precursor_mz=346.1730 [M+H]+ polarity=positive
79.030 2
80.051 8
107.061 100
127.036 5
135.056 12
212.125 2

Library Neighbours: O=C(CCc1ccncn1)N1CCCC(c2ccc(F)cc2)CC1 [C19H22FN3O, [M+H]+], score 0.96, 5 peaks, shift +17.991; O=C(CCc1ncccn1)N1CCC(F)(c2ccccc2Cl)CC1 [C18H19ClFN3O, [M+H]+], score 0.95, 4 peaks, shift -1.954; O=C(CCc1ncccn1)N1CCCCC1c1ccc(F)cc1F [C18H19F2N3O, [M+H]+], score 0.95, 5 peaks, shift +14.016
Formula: C19H21F2N3O
Fragments: 135.056 C7H7N2O+; 127.036 C7H5F2+
Rdbe: 10
Smiles: c1cc(CCC(=O)N2CCC(Cc3ccc(F)c(F)c3)CC2)ncn1
Instrument: Bruker timsTOF Pro 2
Collision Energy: 60 eV
Ccs: 186.7
